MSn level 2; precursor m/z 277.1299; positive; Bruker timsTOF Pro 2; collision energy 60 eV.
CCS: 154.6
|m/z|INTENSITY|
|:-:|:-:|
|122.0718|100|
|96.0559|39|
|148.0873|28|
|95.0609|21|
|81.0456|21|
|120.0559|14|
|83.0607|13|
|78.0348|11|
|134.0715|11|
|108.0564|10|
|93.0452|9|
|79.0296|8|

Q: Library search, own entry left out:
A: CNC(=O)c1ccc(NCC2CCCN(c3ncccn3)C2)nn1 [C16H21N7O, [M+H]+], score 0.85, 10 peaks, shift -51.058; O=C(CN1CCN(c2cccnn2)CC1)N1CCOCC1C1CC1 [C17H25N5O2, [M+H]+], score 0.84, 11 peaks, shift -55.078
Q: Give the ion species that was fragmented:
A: [M+H]+
Q: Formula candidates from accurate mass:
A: C13H16N4O3 (+1.4 ppm), C13H24O2S2 (+3.1 ppm), C8H16F4N4O2 (+6.1 ppm), C7H18F2N4O5 (-6.9 ppm), C11H13FN8 (-7.6 ppm); 16 CHNOPSFCl formulas within 10 ppm
Q: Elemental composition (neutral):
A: C13H16N4O3
Q: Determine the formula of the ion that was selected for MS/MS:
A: C13H17N4O3+
Q: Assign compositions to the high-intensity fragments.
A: 148.0873 C8H10N3+, 122.0718 C6H8N3+, 96.0559 C4H6N3+, 95.0609 C5H7N2+, 81.0456 C4H5N2+
Q: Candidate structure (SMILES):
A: O=C(O)C1CC1C(=O)N1CCN(c2cccnn2)CC1
